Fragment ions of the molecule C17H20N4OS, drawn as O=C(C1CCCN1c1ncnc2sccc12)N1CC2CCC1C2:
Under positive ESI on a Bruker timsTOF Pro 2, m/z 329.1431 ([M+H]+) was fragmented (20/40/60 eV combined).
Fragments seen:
S, >30%: [204.0597 [C10H10N3S+],329.1438 [C17H21N4OS+]]
M, 5-30%: [136.0099 [C6H4N2S+],150.0257,176.0288 [C8H6N3S+],177.0361]
CCS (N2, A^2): 175.8
